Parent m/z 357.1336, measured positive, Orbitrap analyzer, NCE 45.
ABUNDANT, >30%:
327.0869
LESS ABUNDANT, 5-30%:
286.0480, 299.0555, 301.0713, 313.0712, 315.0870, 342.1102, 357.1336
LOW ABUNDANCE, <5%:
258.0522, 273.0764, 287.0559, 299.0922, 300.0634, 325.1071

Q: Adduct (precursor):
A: [M+H]+
Q: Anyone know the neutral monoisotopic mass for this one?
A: 356.1260
Q: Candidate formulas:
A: C16H16F4N4O (+0.8 ppm), C20H20O6 (+0.9 ppm), C15H20F4O5 (+4.6 ppm); 42 CHNOPSFCl formulas within 5 ppm
Q: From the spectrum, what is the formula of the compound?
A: C20H20O6
Q: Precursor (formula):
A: C20H21O6+
Q: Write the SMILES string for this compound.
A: COC1=C(O)c2c(O)c3c(c4c(C)cc(O)c(c24)C1=O)OC(C)C3(C)C
Q: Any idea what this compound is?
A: (+/-)-Deoxyherqueinone
